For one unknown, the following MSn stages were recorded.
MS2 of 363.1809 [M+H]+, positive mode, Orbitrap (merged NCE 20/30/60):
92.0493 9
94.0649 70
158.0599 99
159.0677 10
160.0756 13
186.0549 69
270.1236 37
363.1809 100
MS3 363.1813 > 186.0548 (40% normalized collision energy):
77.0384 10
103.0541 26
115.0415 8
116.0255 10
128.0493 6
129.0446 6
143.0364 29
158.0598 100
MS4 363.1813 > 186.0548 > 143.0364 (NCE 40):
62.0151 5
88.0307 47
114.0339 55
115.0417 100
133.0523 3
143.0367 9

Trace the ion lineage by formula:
C21H23N4O2+ -(C10H15N3)-> C11H8NO2+ -(C2H3O)-> C9H5NO+
{"formula": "C21H22N4O2", "smiles": "COc1ccc2nccc(C(=O)N3CCN(Cc4cccnc4)CC3)c2c1"}
